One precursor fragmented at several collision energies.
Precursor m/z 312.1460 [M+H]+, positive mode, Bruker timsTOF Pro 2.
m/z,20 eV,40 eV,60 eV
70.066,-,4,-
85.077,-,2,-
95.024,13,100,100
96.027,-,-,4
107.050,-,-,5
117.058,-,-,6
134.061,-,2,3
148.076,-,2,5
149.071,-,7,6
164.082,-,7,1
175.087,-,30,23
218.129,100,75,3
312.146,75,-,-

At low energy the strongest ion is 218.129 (C12H16N3O+), but at high energy 95.024 (C4H3N2O+) outgrows it.
fragments: 218.129 C12H16N3O+, 175.087 C10H11N2O+, 95.024 C4H3N2O+
formula: C16H17N5O2
smiles: Cc1ccc2oc(N3CCN(C(=O)c4cn[nH]c4)CC3)nc2c1
name: 5-methyl-2-[4-(1H-pyrazole-4-carbonyl)piperazin-1-yl]-1,3-benzoxazole
